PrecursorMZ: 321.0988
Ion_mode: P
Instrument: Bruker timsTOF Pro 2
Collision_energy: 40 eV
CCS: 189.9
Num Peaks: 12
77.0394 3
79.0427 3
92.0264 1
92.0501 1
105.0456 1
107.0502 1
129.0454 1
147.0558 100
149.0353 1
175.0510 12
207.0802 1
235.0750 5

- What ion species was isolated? [M+H]+
- Give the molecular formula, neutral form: C17H12N4O3
- Single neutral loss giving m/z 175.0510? C8H6N2O
- Name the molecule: 4-{3-[3-(4-methoxyphenyl)-1,2,4-oxadiazol-5-yl]-1,2-oxazol-5-yl}pyridine
- Top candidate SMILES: COc1ccc(-c2noc(-c3cc(-c4ccncc4)on3)n2)cc1
